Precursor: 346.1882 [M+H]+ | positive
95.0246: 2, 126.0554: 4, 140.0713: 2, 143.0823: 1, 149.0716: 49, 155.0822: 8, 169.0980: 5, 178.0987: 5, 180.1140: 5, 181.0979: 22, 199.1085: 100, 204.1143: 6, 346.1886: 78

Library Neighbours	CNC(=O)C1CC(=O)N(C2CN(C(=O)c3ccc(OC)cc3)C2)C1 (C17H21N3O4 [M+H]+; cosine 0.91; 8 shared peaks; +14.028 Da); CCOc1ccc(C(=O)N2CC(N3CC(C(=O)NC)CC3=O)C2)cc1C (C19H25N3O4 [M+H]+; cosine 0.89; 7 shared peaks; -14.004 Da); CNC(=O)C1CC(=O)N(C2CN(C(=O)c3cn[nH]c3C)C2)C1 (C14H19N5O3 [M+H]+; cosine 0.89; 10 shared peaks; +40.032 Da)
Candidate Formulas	C10H29ClN7O2P (+0.1 ppm), C17H23N5O3 (+2.4 ppm), C17H23F4N3 (-5.5 ppm), C13H29ClFN3O4 (-6.2 ppm); 36 CHNOPSFCl formulas within 10 ppm
Formula	C17H23N5O3
Fragments	181.0979 C9H13N2O2+, 155.0822 C7H11N2O2+, 149.0716 C8H9N2O+
Smiles	CNC(=O)C1CC(=O)N(C2CN(C(=O)c3cnn(CC4CC4)c3)C2)C1
Instrument	Bruker timsTOF Pro 2
Collision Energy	20 eV
Ccs	186.1
